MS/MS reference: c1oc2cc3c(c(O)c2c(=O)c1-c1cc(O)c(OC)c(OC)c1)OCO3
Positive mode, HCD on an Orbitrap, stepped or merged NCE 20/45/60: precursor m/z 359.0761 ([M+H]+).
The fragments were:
119.0489 3
164.0467 3
180.0052 3
181.0131 5
198.0157 3
241.0497 12
242.0575 2
245.0446 3
256.0367 12
269.0447 4
270.0524 15
273.0400 3
284.0319 5
298.0473 9
299.0552 13
315.0502 4
326.0420 16
343.0449 4
344.0526 4
359.0758 100
